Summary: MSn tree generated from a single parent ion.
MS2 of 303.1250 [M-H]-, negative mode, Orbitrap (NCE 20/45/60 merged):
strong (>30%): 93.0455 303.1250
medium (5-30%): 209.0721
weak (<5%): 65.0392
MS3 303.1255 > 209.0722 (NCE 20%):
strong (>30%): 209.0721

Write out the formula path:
C18H15N4O- -(C5H6N2)-> C13H9N2O-
Question: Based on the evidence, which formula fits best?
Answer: C18H16N4O
Question: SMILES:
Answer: Cc1nnccc1C(=O)Nc1ccc(Cc2ccncc2)cc1
